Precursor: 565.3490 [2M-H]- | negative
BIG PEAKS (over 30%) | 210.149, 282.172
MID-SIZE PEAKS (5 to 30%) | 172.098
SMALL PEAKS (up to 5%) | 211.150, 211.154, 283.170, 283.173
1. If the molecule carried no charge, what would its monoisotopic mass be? 283.1784
2. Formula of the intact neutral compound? C15H25NO4
3. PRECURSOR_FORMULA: C30H49N2O8-
4. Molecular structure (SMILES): C1(C(=O)N(CCC(=O)O)CC2CCCO2)CCCCC1
5. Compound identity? 3-{1-cyclohexyl-N-[(oxolan-2-yl)methyl]formamido}propanoic acid
6. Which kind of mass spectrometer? Bruker timsTOF Pro 2
7. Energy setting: 40 eV
8. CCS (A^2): 244.4
